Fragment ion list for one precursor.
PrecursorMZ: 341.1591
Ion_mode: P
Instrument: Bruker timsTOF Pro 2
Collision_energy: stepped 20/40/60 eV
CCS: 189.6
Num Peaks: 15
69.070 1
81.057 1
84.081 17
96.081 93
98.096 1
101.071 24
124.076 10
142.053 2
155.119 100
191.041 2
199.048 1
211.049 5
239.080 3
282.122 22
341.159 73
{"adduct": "[M+H]+", "neutral_mass": "340.1511", "precursor_ion": "C16H20F3N4O+", "formula": "C16H19F3N4O", "groups": "amide; tertiary amine; aniline nitrogen; nitrile; benzene ring; piperidine; trifluoromethyl", "name": "2-(4-{[4-cyano-3-(trifluoromethyl)phenyl]amino}piperidin-1-yl)-N-methylacetamide", "smiles": "CNC(=O)CN1CCC(Nc2ccc(C#N)c(C(F)(F)F)c2)CC1"}
